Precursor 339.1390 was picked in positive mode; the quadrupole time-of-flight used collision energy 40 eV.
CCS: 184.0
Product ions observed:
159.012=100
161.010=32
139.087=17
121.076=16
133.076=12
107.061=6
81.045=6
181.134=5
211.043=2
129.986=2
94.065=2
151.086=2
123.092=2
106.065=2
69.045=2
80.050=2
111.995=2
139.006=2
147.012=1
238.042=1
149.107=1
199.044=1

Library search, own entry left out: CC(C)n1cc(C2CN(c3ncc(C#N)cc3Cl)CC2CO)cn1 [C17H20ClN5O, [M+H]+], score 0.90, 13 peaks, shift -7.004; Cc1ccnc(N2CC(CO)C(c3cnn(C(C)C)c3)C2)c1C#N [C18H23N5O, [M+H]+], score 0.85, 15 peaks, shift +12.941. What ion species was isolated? [M+H]+. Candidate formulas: C16H20ClFN4O (+2.2 ppm), C14H16F2N6O2 (+4.3 ppm), C19H18F4O (+6.9 ppm), C15H28Cl2N2S (-9.8 ppm); 63 CHNOPSFCl formulas within 10 ppm. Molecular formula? C16H20ClFN4O. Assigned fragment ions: 159.012 C6H5ClFN2+, 139.087 C7H11N2O+, 121.076 C7H9N2+. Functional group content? alcohol; pyridine; pyrrolidine; pyrazole; aryl fluoride; aryl chloride. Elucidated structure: CC(C)n1cc(C2CN(c3ncc(Cl)cc3F)CC2CO)cn1.
